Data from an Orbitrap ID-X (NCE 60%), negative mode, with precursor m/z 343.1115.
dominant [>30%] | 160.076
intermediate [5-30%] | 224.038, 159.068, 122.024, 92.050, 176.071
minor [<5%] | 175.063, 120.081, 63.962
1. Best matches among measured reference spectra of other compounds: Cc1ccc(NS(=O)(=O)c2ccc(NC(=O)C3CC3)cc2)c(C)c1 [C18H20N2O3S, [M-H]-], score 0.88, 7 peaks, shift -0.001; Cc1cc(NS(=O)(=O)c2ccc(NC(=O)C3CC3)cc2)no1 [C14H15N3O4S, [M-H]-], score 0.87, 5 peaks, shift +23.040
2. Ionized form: [M-H]-
3. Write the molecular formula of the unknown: C18H20N2O3S
4. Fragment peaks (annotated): 224.038 C10H10NO3S-; 160.076 C10H10NO-; 159.068 C10H9NO-
5. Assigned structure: C(=O)(Nc1ccc(S(=O)(=O)Nc2c(C)cccc2C)cc1)C1CC1
